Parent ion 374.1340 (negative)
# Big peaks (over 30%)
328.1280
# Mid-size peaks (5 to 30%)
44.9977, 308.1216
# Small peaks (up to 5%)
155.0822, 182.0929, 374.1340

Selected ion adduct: [M+HCOO]-. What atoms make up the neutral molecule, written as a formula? C15H18F3N3O2. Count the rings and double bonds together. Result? 7. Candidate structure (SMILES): NC(CC(=O)NCC(=O)NC1CC1)Cc1cc(F)c(F)cc1F. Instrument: Orbitrap ID-X. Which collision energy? NCE 15.
